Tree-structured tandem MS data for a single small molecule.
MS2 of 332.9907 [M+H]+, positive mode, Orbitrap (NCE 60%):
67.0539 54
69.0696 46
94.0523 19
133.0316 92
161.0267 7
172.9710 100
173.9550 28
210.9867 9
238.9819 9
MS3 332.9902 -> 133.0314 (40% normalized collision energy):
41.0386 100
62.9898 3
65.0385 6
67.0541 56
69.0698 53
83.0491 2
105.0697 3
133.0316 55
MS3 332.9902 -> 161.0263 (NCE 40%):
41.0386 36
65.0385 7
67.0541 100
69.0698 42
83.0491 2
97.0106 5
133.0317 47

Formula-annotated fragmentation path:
C11H14BrN2O3S+ -(C6H5BrN2O)-> C5H9O2S+
C11H14BrN2O3S+ -(C5H5BrN2)-> C6H9O3S+
Formula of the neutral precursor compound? C11H13BrN2O3S. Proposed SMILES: O=C(CC1CCS(=O)(=O)C1)Nc1ccc(Br)cn1.
